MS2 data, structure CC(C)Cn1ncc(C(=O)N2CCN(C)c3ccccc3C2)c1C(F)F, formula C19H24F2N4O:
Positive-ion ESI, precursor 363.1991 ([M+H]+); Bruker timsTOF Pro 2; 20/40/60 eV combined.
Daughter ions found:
120.0563 / 7; 125.0152 / 9 (C5H2FN2O+); 131.0734 / 11; 145.0214 / 100 (C5H3F2N2O+); 146.0969 / 36 (C10H12N+); 148.0512 / 8; 168.0574 / 7 (C7H7FN3O+); 201.0843 / 23 (C9H11F2N2O+); 224.1204 / 15 (C11H15FN3O+); 244.1266 / 63 (C11H16F2N3O+); 343.1941 / 9 (C19H24FN4O+); 363.1994 / 72 (C19H25F2N4O+)
Collision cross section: 182.4
